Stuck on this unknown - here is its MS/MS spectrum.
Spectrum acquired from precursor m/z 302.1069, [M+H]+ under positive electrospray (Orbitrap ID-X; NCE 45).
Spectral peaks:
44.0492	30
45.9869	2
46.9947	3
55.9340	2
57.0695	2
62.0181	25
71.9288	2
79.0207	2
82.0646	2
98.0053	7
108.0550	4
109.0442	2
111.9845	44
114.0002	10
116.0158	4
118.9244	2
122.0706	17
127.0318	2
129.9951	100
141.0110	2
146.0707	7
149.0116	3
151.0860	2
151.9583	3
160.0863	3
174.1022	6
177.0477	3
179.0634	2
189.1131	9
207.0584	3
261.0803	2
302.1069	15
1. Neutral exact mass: 301.0997
2. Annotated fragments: 122.0706 C6H8N3+; 111.9845 C4H2NOS+; 44.0492 C2H6N+
3. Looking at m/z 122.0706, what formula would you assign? C6H8N3+
4. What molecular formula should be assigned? C14H15N5OS
5. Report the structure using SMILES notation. O=C(c1cscn1)N1CC2CN(c3cnccn3)CC2C1
